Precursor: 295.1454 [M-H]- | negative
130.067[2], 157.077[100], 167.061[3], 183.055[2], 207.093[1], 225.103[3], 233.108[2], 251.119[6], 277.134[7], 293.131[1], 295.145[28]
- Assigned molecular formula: C18H20N2O2
- Neutral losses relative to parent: H2O (water) to 277.134
- Compound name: 2-methyl-N-(2-methylquinolin-3-yl)-7-oxabicyclo[2.2.1]heptane-2-carboxamide
- Proposed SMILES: Cc1nc2ccccc2cc1NC(=O)C1(C)CC2CCC1O2
- MS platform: Bruker timsTOF Pro 2
- Energy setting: 40 eV
- CCS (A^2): 172.8
